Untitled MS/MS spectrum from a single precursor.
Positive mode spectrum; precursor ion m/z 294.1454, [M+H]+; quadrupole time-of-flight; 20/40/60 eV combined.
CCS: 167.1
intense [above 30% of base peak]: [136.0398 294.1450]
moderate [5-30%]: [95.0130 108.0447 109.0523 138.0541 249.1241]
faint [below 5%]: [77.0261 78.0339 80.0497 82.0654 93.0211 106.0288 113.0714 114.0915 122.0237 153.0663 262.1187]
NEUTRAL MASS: 293.1376
PRECURSOR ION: C14H20N3O4+
FRAGMENTS: 249.1241 C13H17N2O3+; 136.0398 C7H6NO2+; 109.0523 C6H7NO+; 108.0447 C6H6NO+; 95.0130 C5H3O2+
NEUTRAL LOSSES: CH3NO (formamide (or NH3 + CO)) to 249.1241
FORMULA: C14H19N3O4
RDBE: 7
GROUPS: amide; methoxy; pyridine; pyrrolidine
SMILES: COCC1(C(N)=O)CCCN1C(=O)c1ccc(OC)nc1
